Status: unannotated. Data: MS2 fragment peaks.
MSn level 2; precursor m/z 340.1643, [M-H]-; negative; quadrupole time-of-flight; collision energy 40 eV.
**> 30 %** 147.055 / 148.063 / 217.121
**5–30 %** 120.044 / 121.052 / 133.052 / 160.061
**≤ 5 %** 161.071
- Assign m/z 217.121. C10H13N6-
- Loss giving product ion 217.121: C5H5N3O
- Molecular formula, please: C15H19N9O
- Structure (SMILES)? Cc1nc2cncc(N3CCN(C(=O)Nc4cnn(C)c4)CC3)n2n1
